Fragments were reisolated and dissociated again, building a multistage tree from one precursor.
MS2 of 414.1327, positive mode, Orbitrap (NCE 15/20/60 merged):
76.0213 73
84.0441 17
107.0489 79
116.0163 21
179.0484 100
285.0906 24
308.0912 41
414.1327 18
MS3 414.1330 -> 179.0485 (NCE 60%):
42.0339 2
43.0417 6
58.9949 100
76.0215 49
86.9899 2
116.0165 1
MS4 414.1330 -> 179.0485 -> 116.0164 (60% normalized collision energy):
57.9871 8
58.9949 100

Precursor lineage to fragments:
C17H24N3O7S+ -(C12H13NO4)-> C5H11N2O3S+ -(CH5NO2)-> C4H6NOS+
- Identify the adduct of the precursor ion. [M+H]+
- Suggest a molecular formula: C17H23N3O7S
- Molecular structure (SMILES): NC(CCC(=O)NC(CSCc1ccc(O)cc1)C(=O)NCC(=O)O)C(=O)O
- Compound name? S-(4-Hydroxybenzyl)glutathione
- Taxa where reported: Gastrodia elata
